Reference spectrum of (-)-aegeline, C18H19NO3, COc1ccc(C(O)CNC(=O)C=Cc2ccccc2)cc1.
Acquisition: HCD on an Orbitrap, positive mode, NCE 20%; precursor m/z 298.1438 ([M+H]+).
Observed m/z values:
strong (>30%): 131.049
medium (5-30%): 280.134
weak (<5%): 135.044 159.080
